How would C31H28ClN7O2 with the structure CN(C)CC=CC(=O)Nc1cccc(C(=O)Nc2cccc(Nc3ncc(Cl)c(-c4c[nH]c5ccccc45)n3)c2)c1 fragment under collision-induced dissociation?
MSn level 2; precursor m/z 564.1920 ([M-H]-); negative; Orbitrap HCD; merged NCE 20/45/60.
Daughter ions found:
strong (>30%): 251.0927 453.1216 [C25H18ClN6O-] 564.1893 [C31H27ClN7O2-]
medium (5-30%): 360.0646
weak (<5%): 158.0354
